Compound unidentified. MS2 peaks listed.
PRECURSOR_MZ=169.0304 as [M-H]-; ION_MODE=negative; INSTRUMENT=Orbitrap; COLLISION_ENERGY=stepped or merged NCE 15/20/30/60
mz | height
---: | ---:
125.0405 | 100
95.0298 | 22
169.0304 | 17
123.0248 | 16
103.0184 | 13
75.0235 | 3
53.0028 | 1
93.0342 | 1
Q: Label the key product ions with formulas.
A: 125.0405 C7H6FO-; 123.0248 C7H4FO-; 95.0298 C6H4F-
Q: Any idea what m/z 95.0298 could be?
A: C6H4F-
Q: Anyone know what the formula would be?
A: C8H7FO3
Q: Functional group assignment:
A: carboxylic acid; alcohol; benzene ring; aryl fluoride
Q: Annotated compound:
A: 4-Fluoromandelic acid
Q: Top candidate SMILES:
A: O=C(O)C(O)c1ccc(F)cc1
